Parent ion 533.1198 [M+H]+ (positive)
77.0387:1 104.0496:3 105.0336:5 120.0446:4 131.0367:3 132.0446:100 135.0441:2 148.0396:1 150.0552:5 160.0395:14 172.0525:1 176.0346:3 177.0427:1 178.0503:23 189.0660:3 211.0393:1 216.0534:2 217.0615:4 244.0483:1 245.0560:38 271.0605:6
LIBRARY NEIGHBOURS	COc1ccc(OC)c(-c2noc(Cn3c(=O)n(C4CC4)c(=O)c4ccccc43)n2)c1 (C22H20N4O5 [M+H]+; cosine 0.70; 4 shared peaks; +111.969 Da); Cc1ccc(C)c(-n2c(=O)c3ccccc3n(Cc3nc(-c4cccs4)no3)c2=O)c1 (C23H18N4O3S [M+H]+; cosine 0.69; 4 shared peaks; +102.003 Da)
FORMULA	C27H20N2O10
FRAGMENTS	271.0605 C15H11O5+, 245.0560 C12H9N2O4+, 178.0503 C9H8NO3+, 160.0395 C9H6NO2+, 132.0446 C8H6NO+
CLASS	Diphenylethers
SMILES	COc1ccc(C(=O)OC2C=COC=C3C=C4C(=O)N(C)C(=O)C(=O)N4C32)cc1Oc1cc(C=O)ccc1O
NAME	Dethiosecoemestrin
REPORTED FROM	Aspergillus striatus, Aspergillus foveolatus
INSTRUMENT	Orbitrap ID-X
COLLISION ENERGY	NCE 60%
